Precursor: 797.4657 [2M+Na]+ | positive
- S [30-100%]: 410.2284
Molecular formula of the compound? C19H29N7O2. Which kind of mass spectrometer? Bruker timsTOF Pro 2. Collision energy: stepped 20/40/60 eV. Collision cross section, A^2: 279.7.
